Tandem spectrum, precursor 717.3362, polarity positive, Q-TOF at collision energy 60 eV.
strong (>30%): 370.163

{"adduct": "[2M+Na]+", "formula": "C19H25NO5", "fragments": "370.163 C19H25NNaO5+", "rdbe": "8"}
